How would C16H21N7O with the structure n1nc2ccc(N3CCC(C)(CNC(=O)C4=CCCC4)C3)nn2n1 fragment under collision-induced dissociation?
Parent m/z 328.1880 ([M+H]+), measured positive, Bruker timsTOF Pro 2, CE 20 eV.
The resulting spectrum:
95.050 (28), 148.100 (9), 149.108 (9), 161.108 (15), 245.166 (6), 272.176 (60), 328.188 (100)
Collision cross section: 180.8
